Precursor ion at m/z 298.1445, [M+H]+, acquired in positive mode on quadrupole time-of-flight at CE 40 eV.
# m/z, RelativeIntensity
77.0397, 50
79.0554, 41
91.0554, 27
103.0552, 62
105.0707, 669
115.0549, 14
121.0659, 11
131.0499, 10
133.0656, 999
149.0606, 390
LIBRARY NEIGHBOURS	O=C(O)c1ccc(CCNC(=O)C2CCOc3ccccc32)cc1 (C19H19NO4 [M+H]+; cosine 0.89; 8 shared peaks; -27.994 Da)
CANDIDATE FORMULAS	C18H19NO3 (+2.5 ppm), C16H21F2NS (+3.2 ppm), C16H16FN5 (-5.9 ppm), C11H24FN3OS2 (+9.2 ppm); 26 CHNOPSFCl formulas within 10 ppm
FORMULA	C18H19NO3
DIAGNOSTIC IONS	91.0554 = benzyl/tropylium; 77.0397 = phenyl
SMILES	c1ccc2c(c1)OCCC2NCc1cccc2c1OCCO2
